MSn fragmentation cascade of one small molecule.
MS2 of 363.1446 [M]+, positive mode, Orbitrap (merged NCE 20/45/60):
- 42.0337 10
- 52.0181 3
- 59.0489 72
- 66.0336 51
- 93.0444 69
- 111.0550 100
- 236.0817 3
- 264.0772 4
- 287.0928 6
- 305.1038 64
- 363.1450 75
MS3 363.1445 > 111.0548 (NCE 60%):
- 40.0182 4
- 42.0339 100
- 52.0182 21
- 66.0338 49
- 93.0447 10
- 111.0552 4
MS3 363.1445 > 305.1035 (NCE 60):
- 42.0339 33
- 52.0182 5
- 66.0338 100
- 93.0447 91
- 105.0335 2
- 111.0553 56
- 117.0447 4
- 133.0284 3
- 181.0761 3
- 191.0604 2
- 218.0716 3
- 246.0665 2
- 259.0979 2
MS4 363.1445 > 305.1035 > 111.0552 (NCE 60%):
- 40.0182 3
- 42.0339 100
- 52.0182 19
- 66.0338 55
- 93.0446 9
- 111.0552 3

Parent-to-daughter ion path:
C20H19N4O3+ -(C3H6O)-> C17H13N4O2+
FORMULA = C20H19N4O3+
CLASS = Benzenoids > Naphthalenes
NAME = Sepantronium
SMILES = COCCn1c2c([n+](Cc3cnccn3)c1C)C(=O)c1ccccc1C2=O
